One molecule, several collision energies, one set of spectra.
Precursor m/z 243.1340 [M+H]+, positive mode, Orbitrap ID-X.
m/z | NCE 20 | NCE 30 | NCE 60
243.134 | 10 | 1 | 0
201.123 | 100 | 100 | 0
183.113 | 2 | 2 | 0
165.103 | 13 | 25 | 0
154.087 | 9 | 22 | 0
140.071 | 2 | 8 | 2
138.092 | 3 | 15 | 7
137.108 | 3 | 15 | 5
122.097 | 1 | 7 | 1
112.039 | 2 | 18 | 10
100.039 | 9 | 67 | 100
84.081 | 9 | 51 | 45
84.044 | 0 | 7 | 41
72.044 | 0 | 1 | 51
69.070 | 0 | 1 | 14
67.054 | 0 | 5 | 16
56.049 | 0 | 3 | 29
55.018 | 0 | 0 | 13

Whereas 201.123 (C9H17N2O3+) is the most intense fragment under gentle conditions, 100.039 (C4H6NO2+) prevails under harsh ones.
1. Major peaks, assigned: 201.123 C9H17N2O3+, 165.103 C9H13N2O+, 154.087 C8H12NO2+, 138.092 C8H12NO+, 137.108 C8H13N2+, 112.039 C5H6NO2+, 100.039 C4H6NO2+, 84.081 C5H10N+
2. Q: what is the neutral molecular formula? C11H18N2O4
3. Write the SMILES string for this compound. CC(=O)N(O)CCCCCN1C(=O)CCC1=O
4. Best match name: UNII-73HDP58ZFK
